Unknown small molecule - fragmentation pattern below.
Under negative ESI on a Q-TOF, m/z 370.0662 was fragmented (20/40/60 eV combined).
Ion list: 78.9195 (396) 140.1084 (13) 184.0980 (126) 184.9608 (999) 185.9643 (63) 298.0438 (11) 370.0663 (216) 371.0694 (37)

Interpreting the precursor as [M-H]- gives M = 370.0662 + 1.0073, i.e. 371.0735 Da.
Allowing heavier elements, C16H22BrNO4 fits at +0.7 ppm (RDBE 6).
Interpretation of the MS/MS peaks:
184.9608 C7H6BrO-, loss of C9H15NO3
184.0980 C9H14NO3-, loss of C7H7BrO
78.9195 Br-, loss of C16H21NO4; bromide
The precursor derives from (2R)-2-[2-(2-bromo-4-methylphenoxy)propanamido]-4-methylpentanoic acid (C16H22BrNO4), SMILES Cc1ccc(OC(C)C(=O)NC(CC(C)C)C(=O)O)c(Br)c1.
